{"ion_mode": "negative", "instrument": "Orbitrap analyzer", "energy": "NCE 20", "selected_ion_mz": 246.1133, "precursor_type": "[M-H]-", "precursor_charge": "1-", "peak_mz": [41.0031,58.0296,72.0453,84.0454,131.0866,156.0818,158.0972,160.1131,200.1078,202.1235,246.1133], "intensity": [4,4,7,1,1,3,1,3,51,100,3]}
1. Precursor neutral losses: CO2 (carbon dioxide) to 202.1235, CH2O2 (formic acid (or H2O + CO)) to 200.1078
2. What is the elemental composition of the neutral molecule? C14H17NO3
3. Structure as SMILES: CC(=O)N1CCC(C(=O)O)(c2ccccc2)CC1
